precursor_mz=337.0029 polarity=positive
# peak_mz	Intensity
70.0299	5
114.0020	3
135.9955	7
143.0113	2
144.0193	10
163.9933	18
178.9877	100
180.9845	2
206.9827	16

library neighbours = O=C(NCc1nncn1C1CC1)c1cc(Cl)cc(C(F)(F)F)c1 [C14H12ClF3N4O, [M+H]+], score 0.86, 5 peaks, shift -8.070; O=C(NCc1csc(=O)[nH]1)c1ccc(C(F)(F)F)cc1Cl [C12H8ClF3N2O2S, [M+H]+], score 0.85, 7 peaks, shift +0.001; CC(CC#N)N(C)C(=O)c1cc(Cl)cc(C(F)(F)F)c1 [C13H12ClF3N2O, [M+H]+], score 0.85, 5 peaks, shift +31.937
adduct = [M+H]+
candidate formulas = C15H10ClO5P (+0.6 ppm), C11H9FO9S (+1.5 ppm), C12H8ClF3N2O2S (+2.7 ppm), C13H7ClFN4O2P (-6.8 ppm), C17H8ClF3S (-9.3 ppm); 119 CHNOPSFCl formulas within 10 ppm
formula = C12H8ClF3N2O2S
fragments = 178.9877 C7H3ClF3+
groups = amide; benzene ring; thiazole; trifluoromethyl; aryl chloride
smiles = O=C(NCc1csc(=O)[nH]1)c1ccc(Cl)cc1C(F)(F)F
instrument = Bruker timsTOF Pro 2
collision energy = 60 eV
ccs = 169.2
